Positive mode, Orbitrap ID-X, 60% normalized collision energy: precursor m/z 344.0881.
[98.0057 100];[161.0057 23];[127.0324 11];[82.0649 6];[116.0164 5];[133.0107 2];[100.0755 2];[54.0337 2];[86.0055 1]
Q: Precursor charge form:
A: [M+H]+
Q: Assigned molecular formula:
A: C17H17N3OS2
Q: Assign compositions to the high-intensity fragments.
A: 161.0057 C9H5OS+; 127.0324 C5H7N2S+; 98.0057 C4H4NS+; 82.0649 C5H8N+
Q: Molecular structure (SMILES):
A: O=C(NCC1CCN1Cc1nccs1)c1csc2ccccc12
